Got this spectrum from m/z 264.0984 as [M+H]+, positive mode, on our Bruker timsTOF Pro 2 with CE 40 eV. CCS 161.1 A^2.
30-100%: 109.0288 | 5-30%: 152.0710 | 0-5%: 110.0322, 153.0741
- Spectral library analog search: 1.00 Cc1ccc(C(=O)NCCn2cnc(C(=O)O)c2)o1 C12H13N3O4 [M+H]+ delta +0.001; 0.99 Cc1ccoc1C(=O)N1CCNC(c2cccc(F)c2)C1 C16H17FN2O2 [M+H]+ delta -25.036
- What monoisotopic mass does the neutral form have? 263.0906
- Formula: C12H13N3O4
- Functional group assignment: carboxylic acid, amide, furan, imidazole
- Annotated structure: O=C(O)c1cn(CCNC(=O)c2cc(C)co2)cn1
